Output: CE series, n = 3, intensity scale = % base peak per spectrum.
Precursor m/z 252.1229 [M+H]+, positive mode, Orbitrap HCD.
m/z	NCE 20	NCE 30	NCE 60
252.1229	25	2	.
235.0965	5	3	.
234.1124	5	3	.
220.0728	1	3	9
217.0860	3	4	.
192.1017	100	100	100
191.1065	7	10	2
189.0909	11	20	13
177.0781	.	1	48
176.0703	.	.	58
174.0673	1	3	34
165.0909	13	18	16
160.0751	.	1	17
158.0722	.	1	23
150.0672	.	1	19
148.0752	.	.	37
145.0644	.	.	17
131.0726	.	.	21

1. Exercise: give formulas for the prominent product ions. 192.1017 C11H14NO2+; 191.1065 C12H15O2+; 189.0909 C12H13O2+; 177.0781 C10H11NO2+; 176.0703 C10H10NO2+; 174.0673 C11H10O2+; 165.0909 C10H13O2+; 160.0751 C10H10NO+
2. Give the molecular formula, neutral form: C13H17NO4
3. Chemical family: Organoheterocyclic compounds > Tetrahydroisoquinolines
4. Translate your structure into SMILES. COc1cc2c(cc1OC)C(CC(=O)O)NCC2
